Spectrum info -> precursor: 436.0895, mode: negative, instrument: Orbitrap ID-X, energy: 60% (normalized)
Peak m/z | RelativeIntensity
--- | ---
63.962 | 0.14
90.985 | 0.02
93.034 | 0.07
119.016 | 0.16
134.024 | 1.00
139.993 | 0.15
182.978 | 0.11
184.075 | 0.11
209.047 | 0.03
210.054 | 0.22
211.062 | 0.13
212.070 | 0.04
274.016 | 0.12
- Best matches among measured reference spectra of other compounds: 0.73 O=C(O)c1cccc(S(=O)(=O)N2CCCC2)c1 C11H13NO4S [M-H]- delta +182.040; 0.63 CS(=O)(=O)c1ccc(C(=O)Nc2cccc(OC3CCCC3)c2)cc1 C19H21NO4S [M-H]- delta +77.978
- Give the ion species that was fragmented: [M-H]-
- Formula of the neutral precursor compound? C20H23NO6S2
- Connectivity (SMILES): CC(C)Oc1ccccc1NC(=O)c1ccc(S(=O)(=O)C2CCS(=O)(=O)C2)cc1
